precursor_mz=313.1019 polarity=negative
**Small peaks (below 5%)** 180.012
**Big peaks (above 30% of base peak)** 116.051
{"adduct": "[M-H]-", "formula": "C17H18N2O2S", "fragments": "116.051 C8H6N-", "smiles": "Cc1ccccc1CN(C)S(=O)(=O)Cc1ccc(C#N)cc1", "instrument": "Bruker timsTOF Pro 2", "collision_energy": "stepped 20/40/60 eV", "ccs": "174.1"}
